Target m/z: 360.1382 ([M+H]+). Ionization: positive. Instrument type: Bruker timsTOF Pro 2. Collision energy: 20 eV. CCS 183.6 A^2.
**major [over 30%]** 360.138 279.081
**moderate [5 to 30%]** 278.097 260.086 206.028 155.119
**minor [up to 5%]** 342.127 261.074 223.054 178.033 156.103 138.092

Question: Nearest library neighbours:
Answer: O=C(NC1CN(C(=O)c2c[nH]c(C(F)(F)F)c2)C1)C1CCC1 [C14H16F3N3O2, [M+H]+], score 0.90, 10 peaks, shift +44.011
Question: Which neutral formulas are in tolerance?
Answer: C11H27ClN5O2PS (-0.7 ppm), C18H21N3O3S (+1.6 ppm), C18H18FN3O4 (+7.8 ppm); 80 CHNOPSFCl formulas within 10 ppm
Question: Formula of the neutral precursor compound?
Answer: C18H21N3O3S
Question: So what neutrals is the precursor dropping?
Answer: H2O (water) to 342.127
Question: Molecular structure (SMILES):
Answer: Cc1oc(-c2ccsc2)nc1CC(=O)N1CC(NC(=O)C2CCC2)C1
